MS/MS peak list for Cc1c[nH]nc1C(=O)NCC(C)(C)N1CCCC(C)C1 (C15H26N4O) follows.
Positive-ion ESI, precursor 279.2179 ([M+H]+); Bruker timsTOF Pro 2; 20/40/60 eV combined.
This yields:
Product m/z|Relative
100.1125|12
109.0402|100
163.0871|3
180.1139|60
279.2188|43
